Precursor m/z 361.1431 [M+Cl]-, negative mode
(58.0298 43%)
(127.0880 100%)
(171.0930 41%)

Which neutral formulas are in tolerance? C18H30OS2 (-0.3 ppm), C18H22N4O2 (-1.8 ppm), C10H24ClFN8O (-2.7 ppm); 18 CHNOPSFCl formulas within 5 ppm. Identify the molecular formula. C18H22N4O2. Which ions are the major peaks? 171.0930 C11H11N2-, 127.0880 C6H11N2O-, 58.0298 C2H4NO-. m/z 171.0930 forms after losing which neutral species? C7H11ClN2O2. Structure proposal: CCc1cc(NC(=O)N2CCCC(C(N)=O)C2)c2ccccc2n1. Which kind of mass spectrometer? Orbitrap ID-X. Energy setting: NCE 60.
